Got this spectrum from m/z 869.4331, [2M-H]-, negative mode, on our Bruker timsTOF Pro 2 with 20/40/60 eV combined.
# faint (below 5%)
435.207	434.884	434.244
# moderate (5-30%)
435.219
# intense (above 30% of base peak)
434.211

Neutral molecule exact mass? 435.2192
What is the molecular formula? C22H33N3O4S
